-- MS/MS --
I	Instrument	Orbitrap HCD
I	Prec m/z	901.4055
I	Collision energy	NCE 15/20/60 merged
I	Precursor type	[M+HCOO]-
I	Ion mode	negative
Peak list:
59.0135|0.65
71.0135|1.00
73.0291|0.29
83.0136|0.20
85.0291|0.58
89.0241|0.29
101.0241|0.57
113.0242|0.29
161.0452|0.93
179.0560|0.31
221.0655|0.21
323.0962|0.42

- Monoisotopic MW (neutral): 856.4093
- Give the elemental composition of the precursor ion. C43H65O20-
- Fragment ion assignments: 323.0962 C12H19O10-, 179.0560 C6H11O6-, 161.0452 C6H9O5-, 101.0241 C4H5O3-, 89.0241 C3H5O3-, 85.0291 C4H5O2-, 71.0135 C3H3O2-, 59.0135 C2H3O2-
- m/z 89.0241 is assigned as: C3H5O3-
- Anyone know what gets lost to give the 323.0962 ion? C31H46O10
- Informative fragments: 113.0242 = hexuronic-acid or hexose ring fragment, 59.0135 = acetate or sugar cross-ring ion
- Write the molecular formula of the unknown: C42H64O18
- Rings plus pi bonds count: 11
- To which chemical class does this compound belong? Organic oxygen compounds > Organooxygen compounds > Carbohydrates and carbohydrate conjugates
- Classify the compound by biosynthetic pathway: Terpenoids > Steroids
- What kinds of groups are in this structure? lactone, alcohol, methoxy, glycoside
- Structure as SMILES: C=C1C(C2=CC(=O)OC2)CCC2(O)C1CC1C2CCC2CC(OC3OC(C)C(OC4OC(COC5OC(CO)C(O)C(O)C5O)C(O)C(O)C4O)C(OC)C3O)CCC21C
- Isolated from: Thevetia peruviana, Thevetia neriifolia
